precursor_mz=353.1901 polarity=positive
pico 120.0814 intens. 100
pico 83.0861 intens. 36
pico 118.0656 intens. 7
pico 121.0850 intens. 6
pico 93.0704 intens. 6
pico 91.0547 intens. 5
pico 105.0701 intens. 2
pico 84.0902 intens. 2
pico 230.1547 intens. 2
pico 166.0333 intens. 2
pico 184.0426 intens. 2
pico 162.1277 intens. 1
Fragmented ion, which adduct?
[M+H]+
Formula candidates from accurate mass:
C18H28N2O3S (+2.2 ppm), C16H30FO5P (+3.8 ppm), C15H24N6O4 (-8.7 ppm); 46 CHNOPSFCl formulas within 10 ppm
Q: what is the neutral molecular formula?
C18H28N2O3S
What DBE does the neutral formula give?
6
Suggested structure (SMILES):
CC(C)NS(=O)(=O)Cc1ccccc1CNC(=O)C1CCCCC1
Which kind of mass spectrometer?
Bruker timsTOF Pro 2
CE:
40 eV
CCS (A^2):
184.5
